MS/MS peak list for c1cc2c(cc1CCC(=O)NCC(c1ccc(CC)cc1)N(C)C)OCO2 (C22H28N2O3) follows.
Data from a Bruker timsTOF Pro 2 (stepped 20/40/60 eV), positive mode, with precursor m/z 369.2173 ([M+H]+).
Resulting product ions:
**dominant (> 30 %)** 148.1126 [C10H14N+] / 135.0445 [C8H7O2+] / 324.1602 [C20H22NO3+]
**intermediate (5–30 %)** 119.0734 [C8H9N+] / 131.0860 [C10H11+] / 369.2178 [C22H29N2O3+] / 120.0808 [C8H10N+]
**minor (≤ 5 %)** 91.0547 [C7H7+] / 77.0386 [C6H5+] / 118.0657 [C8H8N+] / 177.0551 [C10H9O3+] / 149.0599 [C9H9O2+]
